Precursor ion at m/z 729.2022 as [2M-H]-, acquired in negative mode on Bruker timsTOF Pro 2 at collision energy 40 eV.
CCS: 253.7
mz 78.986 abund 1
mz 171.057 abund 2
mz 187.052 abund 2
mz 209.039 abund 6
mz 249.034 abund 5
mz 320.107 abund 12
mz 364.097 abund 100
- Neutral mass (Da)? 365.1045
- What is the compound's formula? C16H19N3O5S
- Which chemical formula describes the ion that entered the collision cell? C32H37N6O10S2-
- Main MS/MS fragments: 320.107 C15H18N3O3S-, 249.034 C11H9N2O3S-, 209.039 C9H9N2O2S-
- Compound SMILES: OC(=O)C1CCCN1C(=O)Cn1c(CS(C)(=O)=O)nc2ccccc21
